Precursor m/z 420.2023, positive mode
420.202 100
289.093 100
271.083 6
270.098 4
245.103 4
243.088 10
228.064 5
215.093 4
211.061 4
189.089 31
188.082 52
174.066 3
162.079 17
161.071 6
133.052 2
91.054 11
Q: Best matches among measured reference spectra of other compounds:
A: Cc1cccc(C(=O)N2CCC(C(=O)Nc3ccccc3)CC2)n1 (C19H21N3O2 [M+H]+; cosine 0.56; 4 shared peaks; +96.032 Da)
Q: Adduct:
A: [M+H]+
Q: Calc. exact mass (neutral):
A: 419.1957
Q: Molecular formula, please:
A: C23H25N5O3
Q: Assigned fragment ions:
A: 271.083 C13H11N4O3+, 270.098 C13H12N5O2+, 245.103 C12H13N4O2+, 243.088 C12H11N4O2+, 215.093 C11H11N4O+, 211.061 C11H7N4O+, 91.054 C7H7+
Q: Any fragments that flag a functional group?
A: 91.054 = benzyl/tropylium
Q: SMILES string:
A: COc1ccc(N2CCn3c2nnc(C(=O)NC(C)CCc2ccccc2)c3=O)cc1
Q: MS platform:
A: Orbitrap ID-X
Q: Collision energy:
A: NCE 20/45/60 merged
